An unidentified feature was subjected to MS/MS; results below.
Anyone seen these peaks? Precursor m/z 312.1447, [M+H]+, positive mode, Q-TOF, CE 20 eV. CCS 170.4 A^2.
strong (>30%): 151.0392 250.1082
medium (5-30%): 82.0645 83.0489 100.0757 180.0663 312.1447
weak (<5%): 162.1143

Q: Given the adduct [M+H]+, what is the neutral mass? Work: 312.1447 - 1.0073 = 311.1374 Da.
Of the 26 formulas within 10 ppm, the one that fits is C15H21NO6 (+1.7 ppm, RDBE 6).
Observed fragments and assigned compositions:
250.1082 C13H16NO4+, loss of C2H6O2
180.0663 C9H10NO3+, loss of C6H12O3
151.0392 C8H7O3+, loss of C7H15NO3
100.0757 C5H10NO+, loss of C10H12O5
83.0489 C5H7O+, loss of C10H15NO5
Portions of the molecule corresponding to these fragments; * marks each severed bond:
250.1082 *C1(CNC(=O)c2cccc(OC)c2O)CCOC1
180.0663 *CNC(=O)c1cccc(OC)c1O
151.0392 *C(=O)c1cccc(OC)c1O
100.0757 *NCC1(*)CCOC1
The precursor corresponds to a C15H21NO6 species with structure COc1cccc(C(=O)NCC2(OCCO)CCOC2)c1O.
